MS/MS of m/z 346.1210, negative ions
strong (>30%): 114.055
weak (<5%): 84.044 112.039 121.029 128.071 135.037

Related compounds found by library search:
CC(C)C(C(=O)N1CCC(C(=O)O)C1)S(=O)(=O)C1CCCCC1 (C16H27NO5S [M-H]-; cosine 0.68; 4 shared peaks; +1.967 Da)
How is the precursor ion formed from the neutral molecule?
[M-H]-
Formula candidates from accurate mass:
C17H18FN3O4 (+0.4 ppm), C12H18F5N3O3 (+4.2 ppm), C14H25ClF3NOS (-4.2 ppm), C12H27ClNO6P (+5.3 ppm), C17H21N3O3S (-6.0 ppm); 74 CHNOPSFCl formulas within 10 ppm
Neutral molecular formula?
C17H18FN3O4
Putative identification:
1-{4-[3-(4-fluorophenyl)-1,2,4-oxadiazol-5-yl]butanoyl}pyrrolidine-3-carboxylic acid
Structure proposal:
O=C(O)C1CCN(C(=O)CCCc2nc(-c3ccc(F)cc3)no2)C1
Instrument:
Bruker timsTOF Pro 2
Which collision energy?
60 eV
Collision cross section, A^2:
195.0
